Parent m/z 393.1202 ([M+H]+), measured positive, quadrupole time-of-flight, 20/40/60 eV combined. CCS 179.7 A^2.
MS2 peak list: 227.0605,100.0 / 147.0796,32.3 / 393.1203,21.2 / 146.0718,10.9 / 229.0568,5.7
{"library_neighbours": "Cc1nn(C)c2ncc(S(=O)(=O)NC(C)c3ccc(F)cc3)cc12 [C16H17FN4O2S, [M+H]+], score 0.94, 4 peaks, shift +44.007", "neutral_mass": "392.1119", "formula": "C18H18F2N4O2S", "fragments": "146.0718 C8H8N3+", "groups": "sulfonamide, benzene ring, pyridine, pyrazole, aryl fluoride", "smiles": "Cc1nn(C)c2ncc(S(=O)(=O)NC3(c4ccc(F)cc4F)CCC3)cc12"}
